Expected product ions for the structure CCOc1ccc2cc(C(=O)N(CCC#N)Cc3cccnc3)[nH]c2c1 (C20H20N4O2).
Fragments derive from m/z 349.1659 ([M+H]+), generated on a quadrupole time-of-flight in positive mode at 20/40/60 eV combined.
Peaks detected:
92.0502 (38)(C6H6N+)  94.0658 (7)(C6H8N+)  105.0343 (22)  121.0769 (8)(C7H9N2+)  132.0453 (25)(C8H6NO+)  133.0540 (12)(C8H7NO+)  160.0402 (26)(C9H6NO2+)  160.0779 (8)(C10H10NO+)  161.0842 (11)  162.1033 (13)(C9H12N3+)  188.0716 (61)(C11H10NO2+)  349.1664 (100)(C20H21N4O2+)
